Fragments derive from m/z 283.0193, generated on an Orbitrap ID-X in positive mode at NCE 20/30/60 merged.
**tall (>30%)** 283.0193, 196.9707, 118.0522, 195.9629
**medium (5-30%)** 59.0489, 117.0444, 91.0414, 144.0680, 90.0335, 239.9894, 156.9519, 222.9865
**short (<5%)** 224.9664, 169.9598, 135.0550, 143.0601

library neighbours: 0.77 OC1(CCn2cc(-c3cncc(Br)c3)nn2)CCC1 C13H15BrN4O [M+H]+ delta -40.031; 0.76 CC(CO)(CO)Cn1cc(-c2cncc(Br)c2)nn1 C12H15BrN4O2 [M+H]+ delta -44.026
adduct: [M+H]+
formula: C10H11BrN4O
fragments: 156.9519 C5H4BrN+; 59.0489 C3H7O+
groups: methoxy, pyridine, aryl bromide
smiles: COCCn1cc(-c2cncc(Br)c2)nn1
